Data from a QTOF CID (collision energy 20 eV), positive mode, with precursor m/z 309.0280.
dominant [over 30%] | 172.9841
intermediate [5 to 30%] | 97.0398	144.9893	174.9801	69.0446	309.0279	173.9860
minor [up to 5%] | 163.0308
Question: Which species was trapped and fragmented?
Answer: [M+H]+
Question: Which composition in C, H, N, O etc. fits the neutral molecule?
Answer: C12H9FN4OS2
Question: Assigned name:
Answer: 3-(4-fluorophenyl)-5-{[(5-methyl-1,3,4-thiadiazol-2-yl)sulfanyl]methyl}-1,2,4-oxadiazole
Question: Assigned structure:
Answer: Cc1nnc(SCc2nc(-c3ccc(F)cc3)no2)s1
